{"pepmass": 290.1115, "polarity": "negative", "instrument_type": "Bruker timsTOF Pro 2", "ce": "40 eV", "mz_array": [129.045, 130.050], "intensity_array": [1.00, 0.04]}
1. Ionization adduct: [M-H]-
2. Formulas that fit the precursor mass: C10H21N5OS2 (+0.1 ppm), C15H15F2N3O (+1.6 ppm), C9H17F4N3O3 (-6.3 ppm), C8H18N7O3P (-7.2 ppm), C10H21F3NO3P (-8.0 ppm); 24 CHNOPSFCl formulas within 10 ppm
3. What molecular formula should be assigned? C15H15F2N3O
4. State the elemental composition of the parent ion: C15H14F2N3O-
5. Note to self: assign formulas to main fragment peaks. 129.045 C8H5N2-
6. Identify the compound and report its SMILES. O=C(NC1CCC(F)(F)CC1)c1ccnc2ccncc12
7. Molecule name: N-(4,4-difluorocyclohexyl)-1,6-naphthyridine-4-carboxamide
